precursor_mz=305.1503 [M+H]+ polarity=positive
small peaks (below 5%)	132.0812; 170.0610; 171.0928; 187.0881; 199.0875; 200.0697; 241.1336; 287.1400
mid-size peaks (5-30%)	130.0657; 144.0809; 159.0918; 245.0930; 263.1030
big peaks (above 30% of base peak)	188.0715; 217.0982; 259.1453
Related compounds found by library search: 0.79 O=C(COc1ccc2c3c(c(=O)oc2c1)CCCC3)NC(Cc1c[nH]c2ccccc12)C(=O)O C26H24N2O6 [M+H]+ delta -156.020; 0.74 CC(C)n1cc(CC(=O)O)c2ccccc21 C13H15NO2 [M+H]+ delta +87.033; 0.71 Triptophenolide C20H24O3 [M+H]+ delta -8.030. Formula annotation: C16H20N2O4. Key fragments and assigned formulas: 263.1030 C13H15N2O4+, 259.1453 C15H19N2O2+, 245.0930 C13H13N2O3+, 217.0982 C12H13N2O2+, 188.0715 C11H10NO2+, 159.0918 C10H11N2+, 144.0809 C10H10N+, 130.0657 C9H8N+. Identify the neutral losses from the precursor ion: C3H6 (propene) to 263.1030, CH2O2 (formic acid (or H2O + CO)) to 259.1453. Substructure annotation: carboxylic acid, amide, benzene ring, indole. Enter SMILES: CC(C)OCC(=O)NC(Cc1c[nH]c2ccccc12)C(=O)O. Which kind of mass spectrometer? Bruker timsTOF Pro 2. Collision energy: 20 eV.
